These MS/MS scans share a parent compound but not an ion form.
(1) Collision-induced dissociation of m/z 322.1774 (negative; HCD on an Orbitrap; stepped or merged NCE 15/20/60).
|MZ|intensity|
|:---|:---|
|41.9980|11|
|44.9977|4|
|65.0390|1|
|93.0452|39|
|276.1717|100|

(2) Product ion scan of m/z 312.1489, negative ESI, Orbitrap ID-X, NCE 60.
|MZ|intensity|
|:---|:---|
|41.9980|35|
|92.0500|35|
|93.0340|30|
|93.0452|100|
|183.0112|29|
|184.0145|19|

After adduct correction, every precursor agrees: 277.1792 from 322.1774 as [M+HCOO]-, 277.1795 from 312.1489 as [M+Cl]-.
Anyone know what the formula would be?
C15H23N3O2
Exercise: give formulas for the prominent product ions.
from the [M+HCOO]- precursor, 276.1717 C15H22N3O2-, 93.0452 C5H5N2-, 41.9980 CNO-
Connectivity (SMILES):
Cc1nnccc1C(=O)NC1(CO)CCCCCCC1
